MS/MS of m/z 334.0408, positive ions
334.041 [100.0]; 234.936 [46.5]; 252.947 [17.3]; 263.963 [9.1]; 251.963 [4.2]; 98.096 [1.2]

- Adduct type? [M+H]+
- Best-fit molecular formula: C11H16IN3O
- Determine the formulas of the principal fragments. 263.963 C6H7IN3O+, 251.963 C5H7IN3O+, 234.936 C5H4IN2O+
- Anyone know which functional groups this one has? amide, piperidine, pyrazole
- Can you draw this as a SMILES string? CC1CCCCN1C(=O)c1nn(C)cc1I
- MS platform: Orbitrap ID-X
- Collision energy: NCE 20%
